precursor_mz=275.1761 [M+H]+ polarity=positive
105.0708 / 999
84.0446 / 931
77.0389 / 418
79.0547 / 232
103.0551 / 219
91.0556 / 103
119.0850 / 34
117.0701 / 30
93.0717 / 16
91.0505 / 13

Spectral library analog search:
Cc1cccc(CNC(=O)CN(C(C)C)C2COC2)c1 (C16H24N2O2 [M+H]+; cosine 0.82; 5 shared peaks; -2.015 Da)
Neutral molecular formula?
C16H22N2O2
What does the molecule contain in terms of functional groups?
amide; lactam; benzene ring
What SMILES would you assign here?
Cc1ccccc1CC(C)(C)NC(=O)C1CCC(=O)N1
Instrument:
Bruker timsTOF Pro 2
Collision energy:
60 eV
Collision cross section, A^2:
161.7
